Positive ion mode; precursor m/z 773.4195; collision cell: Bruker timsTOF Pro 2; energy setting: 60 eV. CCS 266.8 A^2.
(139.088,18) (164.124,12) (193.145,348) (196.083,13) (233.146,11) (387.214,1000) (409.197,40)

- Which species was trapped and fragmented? [2M+H]+
- what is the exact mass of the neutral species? 386.2066
- Top-ranked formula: C19H26N6O3
- Main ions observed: 387.214 C19H27N6O3+, 193.145 C10H17N4+
- Structural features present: amide, imide, urea, piperidine
- SMILES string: C1CC(c2nnc3n2CCC3)CN(C(=O)CN2C(=O)NC3(CCCC3)C2=O)C1
